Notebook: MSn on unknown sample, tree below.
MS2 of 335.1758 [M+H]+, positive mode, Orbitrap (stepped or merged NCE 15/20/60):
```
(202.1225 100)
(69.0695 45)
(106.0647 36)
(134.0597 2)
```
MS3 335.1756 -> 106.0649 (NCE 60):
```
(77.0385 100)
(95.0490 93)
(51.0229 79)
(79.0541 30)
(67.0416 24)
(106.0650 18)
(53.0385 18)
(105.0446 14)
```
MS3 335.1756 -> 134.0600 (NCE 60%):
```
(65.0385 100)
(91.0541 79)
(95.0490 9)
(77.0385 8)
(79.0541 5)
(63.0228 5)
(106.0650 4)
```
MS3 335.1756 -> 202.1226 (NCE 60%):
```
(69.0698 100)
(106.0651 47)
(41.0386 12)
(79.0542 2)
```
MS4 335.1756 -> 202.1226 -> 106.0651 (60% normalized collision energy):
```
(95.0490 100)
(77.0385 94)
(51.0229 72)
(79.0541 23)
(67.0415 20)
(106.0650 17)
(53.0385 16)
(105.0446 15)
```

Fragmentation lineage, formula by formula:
C21H23N2O2+ -(C14H15NO2)-> C7H8N+
C21H23N2O2+ -(C13H15NO)-> C8H8NO+
C21H23N2O2+ -(C8H7NO)-> C13H16NO+ -(C6H8O)-> C7H8N+
Best-fit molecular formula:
C21H22N2O2
Proposed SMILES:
N#CCc1ccc(OCc2cccc(NC(=O)C3CCCC3)c2)cc1
